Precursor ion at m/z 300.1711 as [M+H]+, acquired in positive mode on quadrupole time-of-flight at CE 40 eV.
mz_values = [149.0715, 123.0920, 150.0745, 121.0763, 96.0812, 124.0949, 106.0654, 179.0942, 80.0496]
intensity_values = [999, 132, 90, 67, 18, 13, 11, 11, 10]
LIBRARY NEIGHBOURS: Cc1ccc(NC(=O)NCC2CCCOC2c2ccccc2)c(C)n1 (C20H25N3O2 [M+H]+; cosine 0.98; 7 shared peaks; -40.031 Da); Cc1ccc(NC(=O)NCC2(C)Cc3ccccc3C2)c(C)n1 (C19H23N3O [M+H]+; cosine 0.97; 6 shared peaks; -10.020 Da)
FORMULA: C17H21N3O2
FRAGMENTS: 149.0715 C8H9N2O+, 123.0920 C7H11N2+, 121.0763 C7H9N2+
RDBE: 9
GROUPS: alcohol, urea, benzene ring, pyridine
SMILES: Cc1ccc(NC(=O)NC(CO)Cc2ccccc2)c(C)n1
